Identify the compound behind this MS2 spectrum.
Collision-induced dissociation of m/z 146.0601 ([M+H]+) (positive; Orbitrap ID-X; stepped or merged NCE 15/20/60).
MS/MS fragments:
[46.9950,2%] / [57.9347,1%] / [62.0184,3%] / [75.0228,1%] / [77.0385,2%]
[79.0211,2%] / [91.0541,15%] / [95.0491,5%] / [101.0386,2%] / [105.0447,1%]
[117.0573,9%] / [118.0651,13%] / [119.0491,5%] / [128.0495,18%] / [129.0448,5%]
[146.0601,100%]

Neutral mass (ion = [M+H]+): 146.0601 - 1.0073 = 145.0528 Da.
Note: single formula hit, C9H7NO, err +0.4 ppm, RDBE 7 (window 5 ppm).
Fragment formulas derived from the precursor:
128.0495 C9H6N+, loss of water (H2O)
118.0651 C8H8N+, loss of carbon monoxide (CO)
117.0573 C8H7N+, loss of CHO
Fragment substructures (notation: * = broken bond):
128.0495 *c1cccc2cccnc12
What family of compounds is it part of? Organoheterocyclic compounds > Quinolines and derivatives > 8-hydroxyquinolines
Answer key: 8-HYDROXYQUINOLINE (C9H7NO); SMILES Oc1cccc2cccnc12
